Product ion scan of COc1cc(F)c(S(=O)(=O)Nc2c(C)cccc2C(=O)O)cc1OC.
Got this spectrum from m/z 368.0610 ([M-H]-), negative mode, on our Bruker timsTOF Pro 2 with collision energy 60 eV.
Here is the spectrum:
+++ [> 30 %] at m/z 182.062.
++ [5–30 %] at m/z 125.005; 140.027; 140.051; 154.066; 181.053; 210.056.
+ [≤ 5 %] at m/z 106.066; 113.006; 155.050; 167.038; 183.046; 195.069; 196.075; 209.048.
